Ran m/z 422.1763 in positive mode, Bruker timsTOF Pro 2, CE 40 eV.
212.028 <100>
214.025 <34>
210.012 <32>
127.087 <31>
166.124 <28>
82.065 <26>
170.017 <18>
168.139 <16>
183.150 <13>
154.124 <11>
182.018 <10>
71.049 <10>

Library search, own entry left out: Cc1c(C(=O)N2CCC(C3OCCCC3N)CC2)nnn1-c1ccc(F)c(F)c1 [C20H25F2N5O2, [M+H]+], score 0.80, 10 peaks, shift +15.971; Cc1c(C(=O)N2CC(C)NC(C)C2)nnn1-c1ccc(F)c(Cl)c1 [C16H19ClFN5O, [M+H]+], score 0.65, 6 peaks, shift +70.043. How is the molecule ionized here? [M+H]+. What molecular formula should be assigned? C20H25ClFN5O2. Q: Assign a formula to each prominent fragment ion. 183.150 C10H19N2O+; 168.139 C10H18NO+; 154.124 C9H16NO+; 82.065 C5H8N+; 71.049 C4H7O+. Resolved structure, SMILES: Cc1c(C(=O)N2CCC(C3OCCCC3N)CC2)nnn1-c1ccc(F)c(Cl)c1.
